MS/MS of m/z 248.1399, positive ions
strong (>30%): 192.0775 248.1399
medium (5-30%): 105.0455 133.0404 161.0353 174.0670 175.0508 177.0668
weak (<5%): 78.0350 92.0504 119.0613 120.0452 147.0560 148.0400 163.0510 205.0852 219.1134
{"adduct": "[M+H]+", "formula": "C13H17N3O2", "precursor_ion": "C13H18N3O2+", "name": "3,6-dimethyl-N-(2-methylpropyl)-[1,2]oxazolo[5,4-b]pyridine-4-carboxamide", "smiles": "Cc1cc(C(=O)NCC(C)C)c2c(C)noc2n1", "instrument": "Bruker timsTOF Pro 2", "collision_energy": "stepped 20/40/60 eV", "ccs": "160.8"}
